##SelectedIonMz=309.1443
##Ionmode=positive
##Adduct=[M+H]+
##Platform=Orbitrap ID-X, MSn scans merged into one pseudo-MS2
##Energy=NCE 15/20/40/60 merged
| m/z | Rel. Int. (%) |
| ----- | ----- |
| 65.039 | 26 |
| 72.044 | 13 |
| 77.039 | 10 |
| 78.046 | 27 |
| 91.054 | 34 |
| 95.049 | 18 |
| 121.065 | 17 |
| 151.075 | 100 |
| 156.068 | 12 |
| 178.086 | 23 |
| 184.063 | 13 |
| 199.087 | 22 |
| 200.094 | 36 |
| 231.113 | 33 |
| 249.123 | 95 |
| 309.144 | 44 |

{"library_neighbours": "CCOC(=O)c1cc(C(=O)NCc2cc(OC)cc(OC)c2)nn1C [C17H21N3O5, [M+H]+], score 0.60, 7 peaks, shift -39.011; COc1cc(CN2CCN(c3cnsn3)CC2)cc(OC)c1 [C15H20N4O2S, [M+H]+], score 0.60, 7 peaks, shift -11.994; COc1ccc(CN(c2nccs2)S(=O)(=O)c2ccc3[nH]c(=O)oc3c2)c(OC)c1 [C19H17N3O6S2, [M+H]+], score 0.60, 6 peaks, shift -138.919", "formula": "C15H20N2O5", "groups": "carboxylic acid, lactam, methoxy, tertiary amine, benzene ring, piperazine", "smiles": "c1(OC)cc(CN2CCNC(=O)C2CC(=O)O)cc(OC)c1"}
